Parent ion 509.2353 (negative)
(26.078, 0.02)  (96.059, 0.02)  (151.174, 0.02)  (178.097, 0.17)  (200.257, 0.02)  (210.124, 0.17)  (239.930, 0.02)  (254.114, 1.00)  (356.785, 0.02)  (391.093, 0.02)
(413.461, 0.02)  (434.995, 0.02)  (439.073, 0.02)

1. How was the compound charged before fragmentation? [2M-H]-
2. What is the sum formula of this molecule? C11H17N3O4
3. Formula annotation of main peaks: 254.114 C11H16N3O4-; 210.124 C10H16N3O2-; 178.097 C9H12N3O-
4. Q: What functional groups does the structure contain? carboxylic acid; amide; methoxy; pyrazole
5. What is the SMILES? COCCC(=O)Nc1cnn(C(C)(C)C(=O)O)c1
6. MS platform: Bruker timsTOF Pro 2
7. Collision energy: 40 eV
8. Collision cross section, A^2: 213.9
